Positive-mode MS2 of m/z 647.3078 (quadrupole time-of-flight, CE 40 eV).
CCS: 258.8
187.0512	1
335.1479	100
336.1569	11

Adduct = [2M+Na]+
Formula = C17H20N4O2
Smiles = c1(C(=O)N2C3CCNCC2CC3)cnc2cc(C)ccn2c1=O
